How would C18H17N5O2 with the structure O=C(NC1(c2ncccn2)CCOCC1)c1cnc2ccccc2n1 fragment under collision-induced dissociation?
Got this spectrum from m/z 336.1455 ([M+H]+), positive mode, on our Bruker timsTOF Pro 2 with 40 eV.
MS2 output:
productMz = [117.045, 118.053, 129.045, 133.077, 135.092, 145.077, 163.087]
int = [21, 152, 113, 1000, 103, 32, 80]
CCS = 179.5
